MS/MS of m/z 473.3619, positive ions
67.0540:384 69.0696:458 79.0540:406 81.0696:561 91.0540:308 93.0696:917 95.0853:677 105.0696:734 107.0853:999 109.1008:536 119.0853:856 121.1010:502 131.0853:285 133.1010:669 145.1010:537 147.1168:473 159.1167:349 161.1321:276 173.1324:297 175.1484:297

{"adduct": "[M+H]+", "neutral_mass": "472.3553", "formula": "C30H48O4", "diagnostic_ions": "69.0696 = prenyl cation", "class": "Lipids and lipid-like molecules > Steroids and steroid derivatives > Cucurbitacins", "smiles": "CC(C(O)C=CC(C)(C)O)C1CCC2(C)C3C(=O)C=C4C(CCC(O)C4(C)C)C3(C)CCC12C", "instrument": "Orbitrap ID-X", "collision_energy": "NCE 60%"}
